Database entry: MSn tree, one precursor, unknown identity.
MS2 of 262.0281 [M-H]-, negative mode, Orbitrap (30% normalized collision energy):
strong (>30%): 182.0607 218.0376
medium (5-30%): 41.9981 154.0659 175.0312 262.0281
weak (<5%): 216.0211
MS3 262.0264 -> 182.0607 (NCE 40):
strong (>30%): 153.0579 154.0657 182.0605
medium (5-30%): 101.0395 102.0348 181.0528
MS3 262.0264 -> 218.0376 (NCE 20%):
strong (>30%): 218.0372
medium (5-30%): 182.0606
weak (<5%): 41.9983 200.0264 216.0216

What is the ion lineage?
C13H9ClNO3- -(CHClO2)-> C12H8NO-
C13H9ClNO3- -(CO2)-> C12H9ClNO-
Give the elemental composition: C13H10ClNO3. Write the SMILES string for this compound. O=C(O)c1ccc(=O)n(Cc2ccccc2Cl)c1.
